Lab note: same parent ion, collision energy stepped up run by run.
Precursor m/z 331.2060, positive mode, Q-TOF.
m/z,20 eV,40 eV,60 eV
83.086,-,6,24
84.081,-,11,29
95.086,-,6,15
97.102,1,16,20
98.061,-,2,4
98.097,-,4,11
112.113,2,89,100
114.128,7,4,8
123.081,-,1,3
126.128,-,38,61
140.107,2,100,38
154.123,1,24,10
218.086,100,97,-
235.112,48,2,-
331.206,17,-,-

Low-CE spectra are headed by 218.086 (C9H16NO3S+); high-CE spectra are headed by 112.113 (C7H14N+).
Name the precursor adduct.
[M+H]+
Interpreted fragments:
235.112 C9H19N2O3S+, 218.086 C9H16NO3S+, 154.123 C9H16NO+, 140.107 C8H14NO+, 126.128 C8H16N+, 112.113 C7H14N+, 98.097 C6H12N+, 97.102 C7H13+
Top-ranked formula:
C16H30N2O3S
Annotated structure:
CC1CCC(NS(=O)(=O)CC(=O)N2CCCC(C)CC2)CC1
